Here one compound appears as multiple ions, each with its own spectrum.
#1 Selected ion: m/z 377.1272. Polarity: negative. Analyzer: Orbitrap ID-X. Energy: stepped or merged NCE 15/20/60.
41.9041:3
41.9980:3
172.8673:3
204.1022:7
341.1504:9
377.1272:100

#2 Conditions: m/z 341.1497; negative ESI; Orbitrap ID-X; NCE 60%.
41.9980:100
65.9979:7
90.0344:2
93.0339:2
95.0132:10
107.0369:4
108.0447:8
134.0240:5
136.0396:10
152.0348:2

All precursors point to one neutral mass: 342.1578 from 377.1272 as [M+Cl]-; 342.1570 from 341.1497 as [M-H]-.
Formula	C19H22N2O4
Fragments	from the [M+Cl]- precursor, 341.1504 C19H21N2O4-; 204.1022 C12H14NO2-; 41.9980 CNO-
Smiles	CC(O)(CCc1ccccc1)CNC(=O)Nc1ccc2c(c1)OCO2
